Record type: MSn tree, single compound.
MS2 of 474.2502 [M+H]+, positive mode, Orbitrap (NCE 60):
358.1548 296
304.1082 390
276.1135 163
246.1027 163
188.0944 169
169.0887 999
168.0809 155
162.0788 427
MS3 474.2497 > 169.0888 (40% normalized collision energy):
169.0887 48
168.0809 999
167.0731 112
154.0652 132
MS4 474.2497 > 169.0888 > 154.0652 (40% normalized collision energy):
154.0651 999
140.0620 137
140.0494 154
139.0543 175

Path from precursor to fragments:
C27H32N5O3+ -(C15H21N4O3)-> C12H11N+ -(CH3)-> C11H8N+
Q: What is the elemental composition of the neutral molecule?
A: C27H31N5O3
Q: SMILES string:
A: COc1cc(C(=O)N2CCC(O)C(N)C2)cc2nc(-c3cc4ccccc4n3CC3CC3)n(C)c12
